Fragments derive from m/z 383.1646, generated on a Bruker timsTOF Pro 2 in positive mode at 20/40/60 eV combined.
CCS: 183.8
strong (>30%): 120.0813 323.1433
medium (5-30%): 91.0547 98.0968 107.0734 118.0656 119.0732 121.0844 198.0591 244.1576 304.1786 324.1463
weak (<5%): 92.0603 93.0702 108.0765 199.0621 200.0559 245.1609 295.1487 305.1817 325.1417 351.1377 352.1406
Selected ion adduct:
[M+H]+
Give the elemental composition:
C18H26N2O5S
Ion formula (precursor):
C18H27N2O5S+
In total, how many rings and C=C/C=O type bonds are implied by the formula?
7
Structure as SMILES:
COC(=O)C1(NC(=O)CN(c2ccccc2C)S(C)(=O)=O)CCCCC1
Give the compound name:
methyl 1-{2-[N-(2-methylphenyl)methanesulfonamido]acetamido}cyclohexane-1-carboxylate
